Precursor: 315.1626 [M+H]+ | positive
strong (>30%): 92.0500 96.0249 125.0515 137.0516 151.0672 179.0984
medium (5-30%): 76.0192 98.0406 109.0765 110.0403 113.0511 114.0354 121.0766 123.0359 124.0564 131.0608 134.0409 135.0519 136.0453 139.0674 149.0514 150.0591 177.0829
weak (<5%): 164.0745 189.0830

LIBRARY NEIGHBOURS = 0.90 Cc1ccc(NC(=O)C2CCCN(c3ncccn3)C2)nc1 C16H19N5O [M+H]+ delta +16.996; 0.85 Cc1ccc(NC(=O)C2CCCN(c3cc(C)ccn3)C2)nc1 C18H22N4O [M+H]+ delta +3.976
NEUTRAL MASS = 314.1543
CANDIDATE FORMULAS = C17H19FN4O (+3.3 ppm), C18H28Cl2 (-4.7 ppm), C9H23FN6O3S (+5.4 ppm); 34 CHNOPSFCl formulas within 10 ppm
FORMULA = C17H19FN4O
FRAGMENTS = 179.0984 C10H12FN2+, 151.0672 C8H8FN2+, 137.0516 C7H6FN2+, 125.0515 C6H6FN2+, 96.0249 C5H3FN+
GROUPS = amide, pyridine, piperidine, aryl fluoride
SMILES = Cc1ccc(NC(=O)C2CCCN(c3ccc(F)cn3)C2)nc1
INSTRUMENT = Bruker timsTOF Pro 2
COLLISION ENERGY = 60 eV
CCS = 171.2
